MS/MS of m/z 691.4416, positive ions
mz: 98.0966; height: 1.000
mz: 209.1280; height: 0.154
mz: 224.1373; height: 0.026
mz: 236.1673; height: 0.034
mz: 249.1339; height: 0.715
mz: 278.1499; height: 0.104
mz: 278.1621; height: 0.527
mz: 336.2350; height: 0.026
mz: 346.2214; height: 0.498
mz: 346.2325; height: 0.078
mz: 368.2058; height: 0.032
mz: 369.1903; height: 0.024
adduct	[2M+H]+
neutral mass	345.2165
formula	C18H27N5O2
fragments	278.1621 C13H20N5O2+, 249.1339 C12H17N4O2+, 98.0966 C6H12N+
name	1-cyclopentyl-4-{4-[(1H-1,2,4-triazol-1-yl)methyl]piperidine-1-carbonyl}pyrrolidin-2-one
smiles	O=C(C1CC(=O)N(C2CCCC2)C1)N1CCC(Cn2cncn2)CC1
instrument	Bruker timsTOF Pro 2
collision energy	60 eV
ccs	255.3
